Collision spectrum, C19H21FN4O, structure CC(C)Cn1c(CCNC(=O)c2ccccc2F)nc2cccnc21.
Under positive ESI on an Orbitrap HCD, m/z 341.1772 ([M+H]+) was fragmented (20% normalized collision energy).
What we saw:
(100.075; 0.06)
(105.070; 0.04)
(146.072; 0.04) [C8H8N3+]
(202.134; 0.32) [C12H16N3+]
(285.115; 0.03) [C15H14FN4O+]
(341.177; 1.00) [C19H22FN4O+]
